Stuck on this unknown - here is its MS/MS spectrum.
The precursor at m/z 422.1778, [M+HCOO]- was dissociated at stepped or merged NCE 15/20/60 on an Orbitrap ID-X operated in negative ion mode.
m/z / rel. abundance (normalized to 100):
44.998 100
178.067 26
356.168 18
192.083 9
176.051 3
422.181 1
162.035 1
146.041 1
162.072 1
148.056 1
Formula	C21H25F2NO3
Smiles	CC(C)Oc1ccc(C(O)CNC(=O)CC(C)c2ccc(F)cc2F)cc1
